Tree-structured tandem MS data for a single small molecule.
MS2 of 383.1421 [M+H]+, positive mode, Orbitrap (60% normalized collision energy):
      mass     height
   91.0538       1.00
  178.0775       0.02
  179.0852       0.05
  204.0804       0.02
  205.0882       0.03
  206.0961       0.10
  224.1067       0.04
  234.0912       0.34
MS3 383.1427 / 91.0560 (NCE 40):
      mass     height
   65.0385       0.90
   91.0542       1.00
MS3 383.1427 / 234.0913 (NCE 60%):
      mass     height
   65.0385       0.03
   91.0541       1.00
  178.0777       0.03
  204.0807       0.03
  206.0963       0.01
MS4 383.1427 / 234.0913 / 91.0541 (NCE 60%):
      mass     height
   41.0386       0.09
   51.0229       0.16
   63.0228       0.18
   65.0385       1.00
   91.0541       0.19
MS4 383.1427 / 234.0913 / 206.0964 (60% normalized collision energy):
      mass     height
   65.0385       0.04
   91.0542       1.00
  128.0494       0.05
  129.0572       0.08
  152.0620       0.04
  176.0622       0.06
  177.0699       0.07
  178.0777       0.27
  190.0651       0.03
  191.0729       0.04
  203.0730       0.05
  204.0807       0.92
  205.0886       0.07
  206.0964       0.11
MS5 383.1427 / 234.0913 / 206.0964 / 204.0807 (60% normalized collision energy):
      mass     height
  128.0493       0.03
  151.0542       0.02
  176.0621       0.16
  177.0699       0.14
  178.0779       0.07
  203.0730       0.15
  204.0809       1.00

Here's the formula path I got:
C21H23N2O3S+, minus C5H11NO2S gives C16H12NO+, minus C9H5NO gives C7H7+
C21H23N2O3S+, minus C5H11NO2S gives C16H12NO+, minus CO gives C15H12N+, minus H2 gives C15H10N+
1. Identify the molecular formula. C21H22N2O3S
2. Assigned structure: CSCCC(NC(=O)c1ccc2ccn(Cc3ccccc3)c2c1)C(=O)O
